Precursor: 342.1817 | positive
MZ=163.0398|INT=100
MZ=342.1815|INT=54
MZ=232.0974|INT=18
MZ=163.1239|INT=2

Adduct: [M+H]+
Neutral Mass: 341.1739
Candidate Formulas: C19H23N3O3 (+1.4 ppm), C16H30ClF2NS (-3.3 ppm), C12H28N3O6P (+8.4 ppm); 43 CHNOPSFCl formulas within 10 ppm
Formula: C19H23N3O3
Fragments: 232.0974 C13H14NO3+, 163.0398 C9H7O3+
Smiles: Cc1nn(C)c(C)c1C1CCCN1C(=O)c1cccc2c1OCCO2
Instrument: Bruker timsTOF Pro 2
Collision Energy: 20 eV
Ccs: 181.9
